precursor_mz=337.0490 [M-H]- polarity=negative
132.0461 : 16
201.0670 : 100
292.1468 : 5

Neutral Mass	338.0573
Formula	C14H14N2O6S
Precursor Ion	C14H13N2O6S-
Fragments	201.0670 C11H9N2O2-; 132.0461 C8H6NO-
Smiles	Cc1ccc2oc(C(=O)N3CCS(=O)(=O)CC3C(=O)O)cc2n1
Instrument	Bruker timsTOF Pro 2
Collision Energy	20 eV
Ccs	178.2
